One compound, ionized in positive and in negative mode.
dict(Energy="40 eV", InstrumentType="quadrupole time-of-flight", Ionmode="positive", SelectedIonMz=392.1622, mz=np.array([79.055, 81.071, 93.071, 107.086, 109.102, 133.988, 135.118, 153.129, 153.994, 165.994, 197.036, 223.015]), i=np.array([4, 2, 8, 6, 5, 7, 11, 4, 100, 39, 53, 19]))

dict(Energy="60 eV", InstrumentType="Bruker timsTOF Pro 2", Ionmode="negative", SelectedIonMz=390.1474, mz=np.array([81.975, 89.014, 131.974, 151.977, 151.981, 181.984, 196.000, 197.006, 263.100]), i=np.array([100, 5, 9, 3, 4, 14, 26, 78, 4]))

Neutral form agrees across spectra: 391.1549 from 392.1622 as [M+H]+, 391.1547 from 390.1474 as [M-H]-.
Formula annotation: C17H24F3N3O2S
Which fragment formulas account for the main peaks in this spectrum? from the [M-H]- precursor, 151.977 C4HF3NS-, 81.975 C3NS-
Top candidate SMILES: CN(Cc1nc(C(F)(F)F)cs1)C(=O)NC1CCOC2(CCCCC2)C1
